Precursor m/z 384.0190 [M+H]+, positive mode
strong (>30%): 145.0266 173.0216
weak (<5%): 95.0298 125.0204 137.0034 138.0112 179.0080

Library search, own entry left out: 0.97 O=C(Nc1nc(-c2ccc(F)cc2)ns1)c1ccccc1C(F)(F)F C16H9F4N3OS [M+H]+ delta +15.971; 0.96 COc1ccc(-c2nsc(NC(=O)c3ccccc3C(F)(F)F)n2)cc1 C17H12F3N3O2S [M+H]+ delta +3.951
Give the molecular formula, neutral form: C16H9ClF3N3OS
Proposed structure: O=C(Nc1nc(-c2ccccc2Cl)ns1)c1ccccc1C(F)(F)F
Instrument: Bruker timsTOF Pro 2
CE: 60 eV
Collision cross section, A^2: 176.2
